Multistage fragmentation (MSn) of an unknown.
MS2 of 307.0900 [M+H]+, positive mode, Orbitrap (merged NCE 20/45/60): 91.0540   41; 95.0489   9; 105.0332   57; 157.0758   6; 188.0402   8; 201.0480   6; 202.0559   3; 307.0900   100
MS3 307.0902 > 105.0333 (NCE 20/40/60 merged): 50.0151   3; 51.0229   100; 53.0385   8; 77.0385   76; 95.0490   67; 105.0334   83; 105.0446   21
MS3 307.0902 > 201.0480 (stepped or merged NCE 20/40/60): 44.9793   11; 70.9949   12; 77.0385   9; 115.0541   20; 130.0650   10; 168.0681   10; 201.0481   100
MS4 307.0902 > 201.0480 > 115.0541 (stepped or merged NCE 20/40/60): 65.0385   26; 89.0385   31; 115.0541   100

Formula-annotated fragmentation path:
C18H15N2OS+ -(C11H10N2S)-> C7H5O+
C18H15N2OS+ -(C7H6O)-> C11H9N2S+
What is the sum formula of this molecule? C18H14N2OS. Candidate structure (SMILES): O=C(CSc1ccc(-c2ccccc2)nn1)c1ccccc1.
